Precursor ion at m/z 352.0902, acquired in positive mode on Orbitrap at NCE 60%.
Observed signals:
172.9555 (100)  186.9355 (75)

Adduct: [M+Na]+
Formula: C16H15N3O5
